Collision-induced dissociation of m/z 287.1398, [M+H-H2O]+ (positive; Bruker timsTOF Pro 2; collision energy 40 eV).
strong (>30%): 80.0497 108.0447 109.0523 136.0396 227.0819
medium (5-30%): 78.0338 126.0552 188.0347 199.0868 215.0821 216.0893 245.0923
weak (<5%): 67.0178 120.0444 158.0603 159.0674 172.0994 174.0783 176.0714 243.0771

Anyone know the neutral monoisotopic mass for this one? 304.1423. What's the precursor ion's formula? C16H19N2O3+. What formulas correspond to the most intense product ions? 227.0819 C13H11N2O2+; 136.0396 C7H6NO2+; 109.0523 C6H7NO+; 108.0447 C6H6NO+; 80.0497 C5H6N+. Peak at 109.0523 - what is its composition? C6H7NO+. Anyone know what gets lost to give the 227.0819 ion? C3H8O. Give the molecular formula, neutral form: C16H20N2O4. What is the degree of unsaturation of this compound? 8. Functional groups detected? amide, lactam, methoxy, benzene ring. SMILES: C=CC(C)(CCOC)C(=O)Nc1ccc2c(c1)OCC(=O)N2. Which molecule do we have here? 2-(2-methoxyethyl)-2-methyl-N-(3-oxo-3,4-dihydro-2H-1,4-benzoxazin-7-yl)but-3-enamide.
